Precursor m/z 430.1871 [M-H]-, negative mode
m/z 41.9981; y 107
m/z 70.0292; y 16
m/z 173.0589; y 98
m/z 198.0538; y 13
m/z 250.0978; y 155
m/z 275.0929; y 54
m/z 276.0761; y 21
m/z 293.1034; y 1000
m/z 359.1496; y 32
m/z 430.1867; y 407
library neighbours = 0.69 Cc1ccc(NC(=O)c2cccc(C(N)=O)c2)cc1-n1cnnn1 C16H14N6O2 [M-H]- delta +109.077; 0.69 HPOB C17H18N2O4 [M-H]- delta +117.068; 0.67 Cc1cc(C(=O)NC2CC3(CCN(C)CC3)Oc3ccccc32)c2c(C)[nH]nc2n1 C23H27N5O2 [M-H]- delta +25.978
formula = C24H25N5O3
precursor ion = C24H24N5O3-
groups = amide; benzene ring; piperidine; pyrazole
smiles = C=CC(=O)N1CCCC(n2nc(-c3ccc(Oc4ccccc4)cc3)c(C(N)=O)c2N)C1
name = Btk inhibitor 2
instrument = Orbitrap ID-X
collision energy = stepped or merged NCE 20/30/60
